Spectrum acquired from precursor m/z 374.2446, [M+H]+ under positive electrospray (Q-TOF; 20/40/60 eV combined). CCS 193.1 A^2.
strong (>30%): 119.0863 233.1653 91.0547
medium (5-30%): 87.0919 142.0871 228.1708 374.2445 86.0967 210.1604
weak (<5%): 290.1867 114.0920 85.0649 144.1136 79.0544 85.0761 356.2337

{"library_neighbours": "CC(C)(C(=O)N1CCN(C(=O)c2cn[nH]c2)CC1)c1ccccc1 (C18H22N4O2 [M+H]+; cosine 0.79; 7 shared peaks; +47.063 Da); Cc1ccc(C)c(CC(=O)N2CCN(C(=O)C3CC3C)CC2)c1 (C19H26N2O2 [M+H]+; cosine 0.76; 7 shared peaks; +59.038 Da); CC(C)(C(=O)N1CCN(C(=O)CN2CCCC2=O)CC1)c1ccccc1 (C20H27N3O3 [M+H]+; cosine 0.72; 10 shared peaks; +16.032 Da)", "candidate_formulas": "C21H31N3O3 (+2.1 ppm), C15H32N7O2P (+4.9 ppm), C21H31F4N (-5.2 ppm), C17H27N9O (+9.3 ppm); 29 CHNOPSFCl formulas within 10 ppm", "formula": "C21H31N3O3", "fragments": "233.1653 C14H21N2O+, 228.1708 C11H22N3O2+, 142.0871 C7H12NO2+, 119.0863 C9H11+, 87.0919 C4H11N2+", "smiles": "CCC(C)C(=O)NCC(=O)N1CCN(C(=O)C(C)(C)c2ccccc2)CC1"}
